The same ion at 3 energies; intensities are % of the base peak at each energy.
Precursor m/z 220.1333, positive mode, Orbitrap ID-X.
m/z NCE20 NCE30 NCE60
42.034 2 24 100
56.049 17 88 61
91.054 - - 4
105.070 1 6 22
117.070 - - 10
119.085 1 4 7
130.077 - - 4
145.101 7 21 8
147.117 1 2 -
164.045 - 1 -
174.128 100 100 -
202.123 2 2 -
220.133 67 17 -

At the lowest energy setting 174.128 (C12H16N+) is the base peak; at the highest, 42.034 (C2H4N+) is.
Q: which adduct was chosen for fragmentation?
[M+H]+
Proposed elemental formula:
C13H17NO2
Resolved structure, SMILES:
Cc1ccc(C2(C(=O)O)CCNCC2)cc1
